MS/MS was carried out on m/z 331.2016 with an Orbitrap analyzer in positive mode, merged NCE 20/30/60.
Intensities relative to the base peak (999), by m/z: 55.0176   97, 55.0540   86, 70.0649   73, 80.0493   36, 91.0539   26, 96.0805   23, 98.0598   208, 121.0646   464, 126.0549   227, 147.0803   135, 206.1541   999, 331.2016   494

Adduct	[M+H]+
Formula	C19H26N2O3
Smiles	COc1ccc(CC2CCCN(C(=O)C3CCNC(=O)C3)C2)cc1
